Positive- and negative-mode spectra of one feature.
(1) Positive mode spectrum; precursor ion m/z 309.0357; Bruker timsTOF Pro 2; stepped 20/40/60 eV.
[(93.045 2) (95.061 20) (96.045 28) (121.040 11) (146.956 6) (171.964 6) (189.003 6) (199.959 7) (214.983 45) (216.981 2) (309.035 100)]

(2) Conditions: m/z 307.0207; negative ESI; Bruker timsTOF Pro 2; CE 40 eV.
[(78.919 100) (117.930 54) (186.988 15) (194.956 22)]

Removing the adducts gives 308.0284 from 309.0357 as [M+H]+; 308.0280 from 307.0207 as [M-H]-.
Which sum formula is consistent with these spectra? C12H13BrN4O. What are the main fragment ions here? from the [M+H]+ precursor, 214.983 C7H8BrN2O+; 199.959 C6H5BrN2O+; 146.956 C3H4BrN2+; 121.040 C6H5N2O+; 95.061 C5H7N2+. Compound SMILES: CC(C)c1n[nH]c(C(=O)Nc2ccncc2)c1Br. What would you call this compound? 4-bromo-3-(propan-2-yl)-N-(pyridin-4-yl)-1H-pyrazole-5-carboxamide.
